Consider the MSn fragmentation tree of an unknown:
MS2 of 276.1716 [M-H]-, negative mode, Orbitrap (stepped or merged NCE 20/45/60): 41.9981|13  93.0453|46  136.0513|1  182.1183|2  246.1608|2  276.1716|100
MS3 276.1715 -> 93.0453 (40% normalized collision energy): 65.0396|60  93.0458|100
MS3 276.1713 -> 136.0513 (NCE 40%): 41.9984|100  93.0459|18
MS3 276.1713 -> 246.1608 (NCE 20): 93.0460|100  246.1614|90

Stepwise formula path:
C15H22N3O2- -(C10H17NO2)-> C5H5N2-
C15H22N3O2- -(C9H16O)-> C6H6N3O-
C15H22N3O2- -(CH2O)-> C14H20N3O-
{"formula": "C15H23N3O2", "smiles": "Cc1nnccc1C(=O)NC1(CO)CCCCCCC1"}
